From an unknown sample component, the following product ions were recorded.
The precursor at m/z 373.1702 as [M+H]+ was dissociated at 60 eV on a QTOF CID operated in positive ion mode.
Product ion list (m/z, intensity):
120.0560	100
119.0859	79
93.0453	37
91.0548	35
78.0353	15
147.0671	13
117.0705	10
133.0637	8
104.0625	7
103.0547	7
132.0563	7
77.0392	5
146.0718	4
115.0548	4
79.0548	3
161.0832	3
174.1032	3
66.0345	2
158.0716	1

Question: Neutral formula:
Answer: C19H24N4O2S
Question: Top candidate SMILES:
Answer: CCCC(NS(=O)(=O)c1c(C)cc(C)cc1C)c1nnc2ccccn12
Question: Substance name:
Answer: 2,4,6-trimethyl-N-(1-{[1,2,4]triazolo[4,3-a]pyridin-3-yl}butyl)benzene-1-sulfonamide
